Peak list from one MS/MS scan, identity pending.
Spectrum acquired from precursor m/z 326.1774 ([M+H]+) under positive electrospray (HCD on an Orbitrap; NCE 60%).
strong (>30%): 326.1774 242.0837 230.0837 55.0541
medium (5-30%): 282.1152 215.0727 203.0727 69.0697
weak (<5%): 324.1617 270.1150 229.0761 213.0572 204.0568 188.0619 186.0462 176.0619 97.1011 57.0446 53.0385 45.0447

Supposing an [M+H]+ ion, M works out to 326.1774 - 1.0073 = 325.1701 Da.
Searched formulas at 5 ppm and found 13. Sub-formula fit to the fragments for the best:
C11H28N5O2PS 0.0 ppm, 97%
C18H20FN5 -0.5 ppm, 98%
C12H28ClN5OS -0.6 ppm, 98%
Parsimony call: C18H20FN5 (-0.5 ppm, RDBE 11) beats C12H28ClN5OS, which covers the fragments equally but needs more heteroatom kinds.
Assigned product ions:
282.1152 C15H13FN5+, loss of C3H8
242.0837 C12H9FN5+, loss of C6H12
230.0837 C11H9FN5+, loss of C7H12
215.0727 C11H8FN4+, loss of C7H13N
213.0572 C11H6FN4+, loss of C7H15N
69.0697 C5H9+, loss of C13H12FN5
55.0541 C4H7+, loss of C14H14FN5
Parts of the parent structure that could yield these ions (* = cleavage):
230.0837 *N(*)c1ncnc2c1cnn2-c1ccc(F)cc1
215.0727 *c1ncnc2c1cnn2-c1ccc(F)cc1
213.0572 *c1ncnc2c1cnn2-c1ccc(F)cc1
69.0697 *C(C)CC(*)C
The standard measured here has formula C18H20FN5 and structure CC1CC(C)CN(c2ncnc3c2cnn3-c2ccc(F)cc2)C1.
